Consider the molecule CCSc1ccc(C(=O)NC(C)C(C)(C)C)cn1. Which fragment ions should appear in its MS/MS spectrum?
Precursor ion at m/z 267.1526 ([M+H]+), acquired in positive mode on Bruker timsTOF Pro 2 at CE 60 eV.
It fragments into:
#Mass  Rel. Int.
78.0349  1000
82.9961  68
86.0068  43
93.0456  34
110.0069  513
112.0222  113
121.0405  388
138.0014  371
139.0470  144
140.0167  28
154.0203  32
155.0279  665
Ion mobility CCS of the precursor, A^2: 172.6
